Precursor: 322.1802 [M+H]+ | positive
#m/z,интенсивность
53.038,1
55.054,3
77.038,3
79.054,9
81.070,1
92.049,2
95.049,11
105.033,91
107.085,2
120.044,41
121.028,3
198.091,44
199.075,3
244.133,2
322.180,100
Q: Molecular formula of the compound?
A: C21H23NO2
Q: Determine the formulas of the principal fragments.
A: 198.091 C13H12NO+; 120.044 C7H6NO+; 105.033 C7H5O+; 95.049 C6H7O+; 79.054 C6H7+; 55.054 C4H7+
Q: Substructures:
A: amide, ketone, benzene ring
Q: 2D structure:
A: O=C(CCC1CCCC1)Nc1ccc(C(=O)c2ccccc2)cc1
Q: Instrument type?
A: Orbitrap ID-X
Q: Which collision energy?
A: stepped or merged NCE 20/30/45/60
